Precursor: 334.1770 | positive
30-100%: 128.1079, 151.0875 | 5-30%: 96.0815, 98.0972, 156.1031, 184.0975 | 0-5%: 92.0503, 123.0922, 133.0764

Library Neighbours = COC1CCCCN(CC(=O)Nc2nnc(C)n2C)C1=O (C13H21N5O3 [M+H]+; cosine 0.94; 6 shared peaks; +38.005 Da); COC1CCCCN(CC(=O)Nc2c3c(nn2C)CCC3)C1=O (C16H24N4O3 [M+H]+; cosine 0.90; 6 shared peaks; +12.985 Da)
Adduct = [M+H]+
Neutral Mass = 333.1689
Formula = C17H23N3O4
Fragments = 184.0975 C9H14NO3+, 151.0875 C8H11N2O+, 128.1079 C7H14NO+, 98.0972 C6H12N+, 96.0815 C6H10N+
Smiles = COC1CCCCN(CC(=O)N2CCOc3ncc(C)cc32)C1=O
Instrument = Bruker timsTOF Pro 2
Collision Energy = 40 eV
Ccs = 179.3
